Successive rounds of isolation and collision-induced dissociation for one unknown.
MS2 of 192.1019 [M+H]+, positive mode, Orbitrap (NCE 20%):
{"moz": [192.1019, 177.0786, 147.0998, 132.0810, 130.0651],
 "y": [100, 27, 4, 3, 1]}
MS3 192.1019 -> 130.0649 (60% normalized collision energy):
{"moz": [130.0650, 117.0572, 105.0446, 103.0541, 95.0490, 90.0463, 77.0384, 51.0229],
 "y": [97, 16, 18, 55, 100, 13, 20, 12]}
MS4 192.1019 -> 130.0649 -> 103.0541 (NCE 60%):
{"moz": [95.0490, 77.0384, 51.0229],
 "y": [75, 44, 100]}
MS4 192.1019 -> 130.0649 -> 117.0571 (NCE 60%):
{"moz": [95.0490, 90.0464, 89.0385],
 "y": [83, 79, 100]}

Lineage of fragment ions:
C11H14NO2+ -(C2H6O2)-> C9H8N+ -(CHN)-> C8H7+
C11H14NO2+ -(C2H6O2)-> C9H8N+ -(CH)-> C8H7N+
Q: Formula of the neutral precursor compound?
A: C11H13NO2
Q: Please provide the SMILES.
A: CN1CCc2cc(CC(=O)O)ccc21
Q: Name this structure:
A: 2-(1-methyl-2,3-dihydro-1H-indol-5-yl)acetic acid
